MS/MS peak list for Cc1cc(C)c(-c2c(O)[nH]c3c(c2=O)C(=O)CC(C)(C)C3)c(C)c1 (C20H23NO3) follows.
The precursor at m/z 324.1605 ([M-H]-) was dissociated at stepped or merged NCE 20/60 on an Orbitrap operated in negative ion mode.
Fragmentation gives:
157.102 4
159.081 30
198.128 4 C14H16N-
264.139 10 C18H18NO-
280.171 59 C19H22NO-
308.129 6 C19H18NO3-
324.160 100 C20H22NO3-
